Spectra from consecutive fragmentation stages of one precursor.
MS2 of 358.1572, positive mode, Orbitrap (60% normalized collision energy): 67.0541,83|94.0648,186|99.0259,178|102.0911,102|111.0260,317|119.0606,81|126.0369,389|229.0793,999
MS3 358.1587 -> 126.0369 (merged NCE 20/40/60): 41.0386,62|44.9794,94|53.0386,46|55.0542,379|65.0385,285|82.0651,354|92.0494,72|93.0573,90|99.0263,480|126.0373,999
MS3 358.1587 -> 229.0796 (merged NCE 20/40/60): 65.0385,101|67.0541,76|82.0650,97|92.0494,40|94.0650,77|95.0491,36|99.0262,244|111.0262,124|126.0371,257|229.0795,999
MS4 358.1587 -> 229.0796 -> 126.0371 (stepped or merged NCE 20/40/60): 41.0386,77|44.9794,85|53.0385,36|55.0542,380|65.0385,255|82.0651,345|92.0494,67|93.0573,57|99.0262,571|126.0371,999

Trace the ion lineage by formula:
C19H24N3O2S+ -(C13H16N2O2)-> C6H8NS+
C19H24N3O2S+ -(C6H11NO2)-> C13H13N2S+ -(C7H5N)-> C6H8NS+
{"adduct": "[M+H]+", "formula": "C19H23N3O2S", "smiles": "CC1CN(C(=O)C2CCCc3sc(Nc4ccccc4)nc32)CCO1"}
